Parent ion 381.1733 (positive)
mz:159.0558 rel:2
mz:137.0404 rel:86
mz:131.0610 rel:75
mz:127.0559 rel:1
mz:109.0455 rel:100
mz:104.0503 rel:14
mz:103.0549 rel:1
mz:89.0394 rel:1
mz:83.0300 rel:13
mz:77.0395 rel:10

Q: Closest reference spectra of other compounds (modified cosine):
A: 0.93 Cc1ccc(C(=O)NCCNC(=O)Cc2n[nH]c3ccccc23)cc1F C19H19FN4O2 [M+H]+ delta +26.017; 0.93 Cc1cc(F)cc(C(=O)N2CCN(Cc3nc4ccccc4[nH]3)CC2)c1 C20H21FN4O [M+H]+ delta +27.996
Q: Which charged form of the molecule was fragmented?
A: [M+H]+
Q: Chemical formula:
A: C21H21FN4O2
Q: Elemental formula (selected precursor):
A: C21H22FN4O2+
Q: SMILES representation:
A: c1ccc2[nH]nc(CC(=O)N3CCN(C(=O)c4ccc(C)c(F)c4)CC3)c2c1
Q: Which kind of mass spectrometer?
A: Bruker timsTOF Pro 2
Q: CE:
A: 60 eV
Q: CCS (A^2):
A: 190.6
